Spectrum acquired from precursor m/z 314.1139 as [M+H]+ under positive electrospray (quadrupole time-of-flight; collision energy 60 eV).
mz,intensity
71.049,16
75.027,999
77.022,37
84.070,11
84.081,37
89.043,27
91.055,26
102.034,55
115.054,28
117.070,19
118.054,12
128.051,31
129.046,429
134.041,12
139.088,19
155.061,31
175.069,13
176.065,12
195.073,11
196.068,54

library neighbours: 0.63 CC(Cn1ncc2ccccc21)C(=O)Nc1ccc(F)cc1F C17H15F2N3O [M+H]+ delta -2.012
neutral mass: 313.1060
candidate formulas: C16H21ClFNS (-0.3 ppm), C14H17F2N3OS (+1.9 ppm), C12H22F2NO2PS (-3.4 ppm), C19H14F3N (-3.9 ppm), C9H20N3O7P (+8.7 ppm); 45 CHNOPSFCl formulas within 10 ppm
formula: C14H17F2N3OS
smiles: CSC(CO)C(C)Nc1nc(C(F)F)nc2ccccc12
